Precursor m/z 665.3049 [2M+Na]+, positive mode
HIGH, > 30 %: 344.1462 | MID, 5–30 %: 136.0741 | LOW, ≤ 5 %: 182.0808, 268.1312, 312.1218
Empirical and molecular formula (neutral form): C17H23NO5. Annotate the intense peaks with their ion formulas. 344.1462 C17H23NNaO5+, 312.1218 C16H19NNaO4+, 136.0741 C6H11NNaO+. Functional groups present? carboxylic acid; amide; methoxy; benzene ring; pyrrolidine. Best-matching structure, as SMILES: COCC1(C(=O)O)CCCN1C(=O)CCc1ccccc1OC. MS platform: Bruker timsTOF Pro 2. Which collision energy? stepped 20/40/60 eV. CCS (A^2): 237.8.
